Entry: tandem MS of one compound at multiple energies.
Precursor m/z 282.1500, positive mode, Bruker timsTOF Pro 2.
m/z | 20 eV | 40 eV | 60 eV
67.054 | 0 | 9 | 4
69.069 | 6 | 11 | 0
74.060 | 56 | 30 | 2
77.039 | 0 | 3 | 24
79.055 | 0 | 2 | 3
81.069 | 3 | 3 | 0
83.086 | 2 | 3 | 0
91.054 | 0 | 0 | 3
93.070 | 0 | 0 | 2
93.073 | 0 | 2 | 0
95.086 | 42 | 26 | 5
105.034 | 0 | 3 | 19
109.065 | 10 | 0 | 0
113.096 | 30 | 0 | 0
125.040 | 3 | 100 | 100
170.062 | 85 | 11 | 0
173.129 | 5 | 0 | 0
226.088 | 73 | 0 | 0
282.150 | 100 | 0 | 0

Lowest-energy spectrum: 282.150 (C15H21FNO3+) on top. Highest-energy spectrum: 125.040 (C7H6FO+) on top.
Adduct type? [M+H]+
Which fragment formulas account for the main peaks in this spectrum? 226.088 C11H13FNO3+, 170.062 C8H9FNO2+, 125.040 C7H6FO+, 113.096 C7H13O+, 109.065 C7H9O+, 105.034 C7H5O+, 95.086 C7H11+, 77.039 C6H5+
Candidate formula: C15H20FNO3
Suggested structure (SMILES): CC1(C)CC(NC(=O)Cc2ccc(O)c(F)c2)CCO1
